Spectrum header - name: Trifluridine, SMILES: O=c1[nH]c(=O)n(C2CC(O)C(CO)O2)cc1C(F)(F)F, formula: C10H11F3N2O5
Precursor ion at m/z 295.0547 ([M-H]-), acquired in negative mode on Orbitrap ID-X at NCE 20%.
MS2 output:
41.9981 [340] | 116.0313 [100] | 162.0170 [66] | 179.0069 [116] | 180.0272 [235] | 222.0375 [88] | 252.0479 [264] | 295.0534 [1000]
